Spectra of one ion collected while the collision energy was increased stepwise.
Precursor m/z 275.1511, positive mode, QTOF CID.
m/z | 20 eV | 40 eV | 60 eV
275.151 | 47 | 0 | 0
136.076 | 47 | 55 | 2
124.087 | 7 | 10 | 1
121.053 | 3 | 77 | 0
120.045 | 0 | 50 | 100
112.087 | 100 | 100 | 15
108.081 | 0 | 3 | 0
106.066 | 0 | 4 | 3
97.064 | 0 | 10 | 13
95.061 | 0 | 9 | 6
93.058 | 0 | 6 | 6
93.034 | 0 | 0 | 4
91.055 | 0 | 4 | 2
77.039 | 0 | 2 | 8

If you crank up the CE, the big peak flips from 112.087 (C5H10N3+) to 120.045 (C7H6NO+).
Determine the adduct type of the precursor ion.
[M+H]+
Peak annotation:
136.076 C8H10NO+, 121.053 C5H5N4+, 120.045 C7H6NO+, 112.087 C5H10N3+
Neutral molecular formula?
C14H18N4O2
Elucidated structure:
COc1ccccc1NCC(=O)Nc1cc(C)nn1C
